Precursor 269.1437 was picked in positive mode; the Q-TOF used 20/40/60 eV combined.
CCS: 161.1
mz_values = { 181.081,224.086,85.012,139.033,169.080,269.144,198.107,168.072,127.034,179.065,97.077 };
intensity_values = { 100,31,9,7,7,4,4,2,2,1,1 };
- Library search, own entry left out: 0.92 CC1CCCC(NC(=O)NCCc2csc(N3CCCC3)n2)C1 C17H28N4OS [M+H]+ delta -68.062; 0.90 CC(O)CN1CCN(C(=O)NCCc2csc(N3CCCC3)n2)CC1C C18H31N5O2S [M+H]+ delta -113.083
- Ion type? [M+H]+
- what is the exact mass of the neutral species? 268.1358
- Formulas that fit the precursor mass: C12H20N4OS (+2.4 ppm), C11H25ClN2OS (-4.4 ppm), C10H22FN2O3P (+4.5 ppm); 16 CHNOPSFCl formulas within 10 ppm
- Formula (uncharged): C12H20N4OS
- For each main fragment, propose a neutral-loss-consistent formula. 224.086 C10H14N3OS+, 198.107 C9H16N3S+, 181.081 C9H13N2S+, 169.080 C8H13N2S+, 139.033 C6H7N2S+
- What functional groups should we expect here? urea, pyrrolidine, thiazole
- Suggested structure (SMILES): CCNC(=O)NCCc1csc(N2CCCC2)n1
